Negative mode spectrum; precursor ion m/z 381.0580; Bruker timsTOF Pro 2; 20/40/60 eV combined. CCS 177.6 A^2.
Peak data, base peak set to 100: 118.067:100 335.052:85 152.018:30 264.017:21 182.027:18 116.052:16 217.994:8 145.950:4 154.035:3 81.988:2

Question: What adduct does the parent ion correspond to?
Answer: [M+HCOO]-
Question: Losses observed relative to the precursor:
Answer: CH2O2 (formic acid from the adduct) to 335.052
Question: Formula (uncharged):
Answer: C15H16N2O3S2
Question: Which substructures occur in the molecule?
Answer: amide; aniline nitrogen; sulfonamide; benzene ring; thiophene
Question: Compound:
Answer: N-{[5-(2,3-dihydro-1H-indole-1-sulfonyl)thiophen-2-yl]methyl}acetamide
Question: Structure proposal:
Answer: CC(=O)NCc1ccc(S(=O)(=O)N2CCc3ccccc32)s1
